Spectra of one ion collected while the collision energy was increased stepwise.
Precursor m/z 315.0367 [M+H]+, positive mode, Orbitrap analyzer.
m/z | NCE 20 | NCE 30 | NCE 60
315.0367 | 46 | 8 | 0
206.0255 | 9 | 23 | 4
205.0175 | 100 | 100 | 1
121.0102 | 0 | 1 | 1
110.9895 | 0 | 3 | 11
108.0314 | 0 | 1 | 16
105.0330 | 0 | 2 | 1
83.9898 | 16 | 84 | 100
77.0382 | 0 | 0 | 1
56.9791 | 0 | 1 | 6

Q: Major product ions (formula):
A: 206.0255 C8H6N4OS+; 205.0175 C8H5N4OS+
Q: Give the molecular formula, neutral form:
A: C14H10N4OS2
Q: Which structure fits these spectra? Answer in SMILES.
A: c1coc(-c2nn3c(CSc4ccccc4)nnc3s2)c1
